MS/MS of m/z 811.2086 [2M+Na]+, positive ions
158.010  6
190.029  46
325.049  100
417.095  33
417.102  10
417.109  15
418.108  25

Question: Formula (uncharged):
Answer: C20H18N4O3S
Question: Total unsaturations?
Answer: 14
Question: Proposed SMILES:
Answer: O=C(Nc1ncccc1OCc1ccncc1)c1ccc(NC(=O)C2CC2)s1
Question: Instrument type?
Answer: Bruker timsTOF Pro 2
Question: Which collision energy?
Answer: 60 eV
Question: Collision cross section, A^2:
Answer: 281.3
